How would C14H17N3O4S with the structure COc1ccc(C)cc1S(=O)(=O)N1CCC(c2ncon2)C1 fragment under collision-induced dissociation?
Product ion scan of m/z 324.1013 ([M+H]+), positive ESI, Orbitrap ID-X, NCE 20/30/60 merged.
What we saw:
  91.054 -> 1.00 (C7H7+)
  203.037 -> 0.66
  324.101 -> 0.58 (C14H18N3O4S+)
  93.070 -> 0.46 (C7H9+)
  109.064 -> 0.30 (C7H9O+)
  202.028 -> 0.30 (C6H8N3O3S+)
  95.049 -> 0.26
  185.027 -> 0.23 (C8H9O3S+)
  296.106 -> 0.22 (C13H18N3O3S+)
  119.060 -> 0.22
  137.060 -> 0.20
  138.066 -> 0.18 (C6H8N3O+)
  68.049 -> 0.11 (C4H6N+)
  105.044 -> 0.10 (C6H5N2+)
  121.065 -> 0.09 (C8H9O+)
  65.038 -> 0.06
